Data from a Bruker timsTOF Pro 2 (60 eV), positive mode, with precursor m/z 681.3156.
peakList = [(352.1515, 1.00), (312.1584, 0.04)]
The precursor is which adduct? [2M+Na]+. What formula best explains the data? C19H23NO4. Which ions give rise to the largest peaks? 352.1515 C19H23NNaO4+; 312.1584 C19H22NO3+. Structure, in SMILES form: CCc1ccc(-c2ccc(C(=O)N3CC(OC)CC3CO)o2)cc1.
